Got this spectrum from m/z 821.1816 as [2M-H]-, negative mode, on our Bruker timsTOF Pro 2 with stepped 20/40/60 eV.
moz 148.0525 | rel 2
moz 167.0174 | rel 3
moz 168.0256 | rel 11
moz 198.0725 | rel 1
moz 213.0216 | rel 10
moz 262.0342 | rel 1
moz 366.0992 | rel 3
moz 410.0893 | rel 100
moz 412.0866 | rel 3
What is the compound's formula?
C19H19F2NO5S
What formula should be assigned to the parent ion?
C38H37F4N2O10S2-
Formula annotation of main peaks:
167.0174 C8H7O2S-
Tentative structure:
O=C(O)CCc1ccc(S(=O)(=O)N2CCCc3cc(OC(F)F)ccc32)cc1
